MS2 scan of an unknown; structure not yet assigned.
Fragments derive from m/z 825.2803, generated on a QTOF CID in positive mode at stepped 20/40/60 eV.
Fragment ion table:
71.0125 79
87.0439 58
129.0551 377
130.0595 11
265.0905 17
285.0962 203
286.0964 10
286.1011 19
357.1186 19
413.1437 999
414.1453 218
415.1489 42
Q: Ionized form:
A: [2M+H]+
Q: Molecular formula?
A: C18H19F3N4O4
Q: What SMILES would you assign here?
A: O=C(CC1OCCCO1)N1CCC(c2nc(-c3ccccn3)no2)(C(F)(F)F)C1
